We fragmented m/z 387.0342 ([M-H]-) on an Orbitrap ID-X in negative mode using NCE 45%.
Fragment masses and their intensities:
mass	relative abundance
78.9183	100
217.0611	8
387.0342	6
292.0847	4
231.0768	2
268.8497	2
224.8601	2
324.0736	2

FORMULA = C18H17BrN2O3
SMILES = COc1cc(NC(=O)c2cccc(Br)c2)ccc1N1CCCC1=O
